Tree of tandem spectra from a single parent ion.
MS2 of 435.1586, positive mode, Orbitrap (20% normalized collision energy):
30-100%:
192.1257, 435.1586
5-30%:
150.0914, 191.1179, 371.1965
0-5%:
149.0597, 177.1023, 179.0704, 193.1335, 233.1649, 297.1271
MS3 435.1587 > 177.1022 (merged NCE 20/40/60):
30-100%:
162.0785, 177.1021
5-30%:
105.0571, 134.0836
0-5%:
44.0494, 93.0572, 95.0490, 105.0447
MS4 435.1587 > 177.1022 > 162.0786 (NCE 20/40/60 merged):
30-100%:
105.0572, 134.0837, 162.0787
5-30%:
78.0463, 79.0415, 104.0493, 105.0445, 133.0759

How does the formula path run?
C21H27N2O6S+ -(C11H14O5S)-> C10H13N2O+ -(CH3)-> C9H10N2O+
adduct: [M+H]+
formula: C21H26N2O6S
smiles: COc1cccc(N2CCN(S(=O)(=O)CCCOc3ccc4c(c3)OCO4)CC2)c1
